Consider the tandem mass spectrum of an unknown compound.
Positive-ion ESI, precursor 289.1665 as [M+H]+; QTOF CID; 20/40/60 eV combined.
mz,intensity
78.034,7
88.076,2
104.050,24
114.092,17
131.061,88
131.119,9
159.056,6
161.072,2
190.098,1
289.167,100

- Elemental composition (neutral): C15H20N4O2
- Any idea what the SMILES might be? CN1CCOC(CNC(=O)Cc2cnn3ccccc23)C1
